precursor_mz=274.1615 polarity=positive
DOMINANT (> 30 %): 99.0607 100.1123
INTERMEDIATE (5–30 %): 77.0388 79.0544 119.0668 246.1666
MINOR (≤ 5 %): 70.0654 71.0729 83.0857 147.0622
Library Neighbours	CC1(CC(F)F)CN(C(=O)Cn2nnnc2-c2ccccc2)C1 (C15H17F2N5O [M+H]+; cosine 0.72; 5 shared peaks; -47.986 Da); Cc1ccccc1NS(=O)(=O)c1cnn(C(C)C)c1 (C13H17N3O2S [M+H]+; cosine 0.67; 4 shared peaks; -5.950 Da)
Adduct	[M+H-NH3]+
Candidate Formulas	C14H24F2N2O2 (+0.6 ppm), C15H28FO2P (-1.1 ppm), C16H28ClFO (-1.7 ppm), C19H27Cl (+2.2 ppm), C17H26N2S (-3.1 ppm); 13 CHNOPSFCl formulas within 10 ppm
Formula	C14H24F2N2O2
Fragments	246.1666 C13H22F2NO+, 147.0622 C7H9F2O+, 119.0668 C6H9F2+, 100.1123 C6H14N+, 99.0607 C6H8F+, 83.0857 C6H11+, 79.0544 C6H7+, 77.0388 C6H5+
Groups	amide
Smiles	C1(C(=O)NC(CC)(C(N)=O)C(C)C)CCC(F)(F)CC1
Instrument	Bruker timsTOF Pro 2
Collision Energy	20/40/60 eV combined
Ccs	160.3
